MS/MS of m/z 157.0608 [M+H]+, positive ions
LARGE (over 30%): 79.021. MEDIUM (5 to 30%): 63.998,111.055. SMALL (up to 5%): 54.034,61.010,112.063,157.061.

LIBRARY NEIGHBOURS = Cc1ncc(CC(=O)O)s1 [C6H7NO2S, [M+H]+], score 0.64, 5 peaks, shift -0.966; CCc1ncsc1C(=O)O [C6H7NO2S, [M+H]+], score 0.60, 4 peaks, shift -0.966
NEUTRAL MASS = 156.0535
FORMULA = C6H8N2O3
PRECURSOR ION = C6H9N2O3+
INSTRUMENT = Orbitrap ID-X
COLLISION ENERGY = NCE 30
